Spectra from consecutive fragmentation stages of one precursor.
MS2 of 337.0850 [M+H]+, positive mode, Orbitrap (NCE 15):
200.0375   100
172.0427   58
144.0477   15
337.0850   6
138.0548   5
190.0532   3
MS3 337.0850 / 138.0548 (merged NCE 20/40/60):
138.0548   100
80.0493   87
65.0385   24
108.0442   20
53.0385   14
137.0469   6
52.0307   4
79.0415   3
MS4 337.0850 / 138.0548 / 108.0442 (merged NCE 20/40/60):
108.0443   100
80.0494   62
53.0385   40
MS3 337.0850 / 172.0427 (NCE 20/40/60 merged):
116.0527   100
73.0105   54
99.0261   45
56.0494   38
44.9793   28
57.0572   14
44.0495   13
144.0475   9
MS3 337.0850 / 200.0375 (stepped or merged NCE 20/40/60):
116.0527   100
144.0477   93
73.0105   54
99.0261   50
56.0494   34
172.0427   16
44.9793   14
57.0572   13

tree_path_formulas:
C15H17N2O5S+, minus C8H9NO3S gives C7H8NO2+, minus CH2O gives C6H6NO+
C15H17N2O5S+, minus C8H7NO3 gives C7H10NO2S+
C15H17N2O5S+, minus C7H7NO2 gives C8H10NO3S+
{"formula": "C15H16N2O5S", "smiles": "CC1SC(C)C(=O)N(CC(=O)Nc2ccc3c(c2)OCO3)C1=O"}
